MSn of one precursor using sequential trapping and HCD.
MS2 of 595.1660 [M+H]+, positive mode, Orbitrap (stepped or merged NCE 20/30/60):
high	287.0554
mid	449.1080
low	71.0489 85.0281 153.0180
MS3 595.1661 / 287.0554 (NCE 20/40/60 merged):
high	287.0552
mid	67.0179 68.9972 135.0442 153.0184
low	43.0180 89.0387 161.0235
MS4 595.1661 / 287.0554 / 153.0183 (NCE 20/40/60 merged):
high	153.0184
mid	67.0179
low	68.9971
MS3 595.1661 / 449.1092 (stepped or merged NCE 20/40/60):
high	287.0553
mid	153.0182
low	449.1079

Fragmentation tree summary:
C27H31O15+, minus C12H20O9 gives C15H11O6+, minus C8H6O2 gives C7H5O4+
C27H31O15+, minus C6H10O4 gives C21H21O11+
Formula: C27H30O15
Class: Flavonoids / Flavonoid glycosides
Np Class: Shikimates and Phenylpropanoids > Flavonoids
Smiles: Oc1ccc(-c2cc(=O)c3c(O)cc(OC4OC(COC5OC(C)C(O)C(O)C5O)C(O)C(O)C4O)cc3o2)cc1O
Name: Luteolin 7-rutinoside
